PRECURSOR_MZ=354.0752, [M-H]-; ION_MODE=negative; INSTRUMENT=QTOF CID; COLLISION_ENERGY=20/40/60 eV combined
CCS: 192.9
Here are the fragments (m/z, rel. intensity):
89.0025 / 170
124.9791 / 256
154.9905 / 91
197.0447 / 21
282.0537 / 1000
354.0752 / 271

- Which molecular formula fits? C16H18ClNO6
- Name: 3-[1-(7-chloro-1,3-dioxaindan-5-yl)-N-[(oxolan-2-yl)methyl]formamido]propanoic acid
- SMILES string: O=C(O)CCN(CC1CCCO1)C(=O)c1cc(Cl)c2c(c1)OCO2
